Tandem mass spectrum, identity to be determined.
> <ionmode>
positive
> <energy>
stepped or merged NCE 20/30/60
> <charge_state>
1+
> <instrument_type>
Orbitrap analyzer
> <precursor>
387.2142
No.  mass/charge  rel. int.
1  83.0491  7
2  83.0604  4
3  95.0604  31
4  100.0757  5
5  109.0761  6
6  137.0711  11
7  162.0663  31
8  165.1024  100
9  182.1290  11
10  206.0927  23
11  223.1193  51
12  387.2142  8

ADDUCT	[M+H]+
FORMULA	C19H26N6O3
SMILES	Cn1cc(C2OCCCC2NC(=O)Nc2ccc(N3CCOCC3)nc2)cn1
